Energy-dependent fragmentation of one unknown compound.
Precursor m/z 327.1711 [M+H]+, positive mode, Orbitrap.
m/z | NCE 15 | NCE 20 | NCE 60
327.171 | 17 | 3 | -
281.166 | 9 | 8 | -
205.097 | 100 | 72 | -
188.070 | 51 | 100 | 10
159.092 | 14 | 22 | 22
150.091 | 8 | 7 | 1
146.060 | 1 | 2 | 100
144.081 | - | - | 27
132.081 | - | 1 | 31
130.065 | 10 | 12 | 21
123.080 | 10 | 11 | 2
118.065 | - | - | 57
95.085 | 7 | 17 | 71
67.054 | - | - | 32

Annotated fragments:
205.097 C11H13N2O2+, 188.070 C11H10NO2+, 159.092 C10H11N2+, 144.081 C10H10N+, 132.081 C9H10N+, 130.065 C9H8N+, 123.080 C8H11O+, 118.065 C8H8N+
Which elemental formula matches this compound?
C19H22N2O3
Give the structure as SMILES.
O=C(CC1=CCCCC1)NC(Cc1c[nH]c2ccccc12)C(=O)O
